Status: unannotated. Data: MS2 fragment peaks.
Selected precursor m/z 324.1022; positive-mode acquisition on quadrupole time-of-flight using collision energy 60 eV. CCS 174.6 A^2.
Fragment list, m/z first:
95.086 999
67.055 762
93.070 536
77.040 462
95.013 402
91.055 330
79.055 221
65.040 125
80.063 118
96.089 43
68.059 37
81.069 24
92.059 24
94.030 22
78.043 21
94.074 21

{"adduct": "[M+H]+", "neutral_mass": "323.0940", "precursor_ion": "C14H18N3O4S+", "fragments": "95.086 C7H11+, 93.070 C7H9+, 67.055 C5H7+", "formula": "C14H17N3O4S", "rdbe": "8", "groups": "sulfonamide, furan", "smiles": "O=S(=O)(NCc1noc(-c2ccco2)n1)C1C2CCCCC21"}
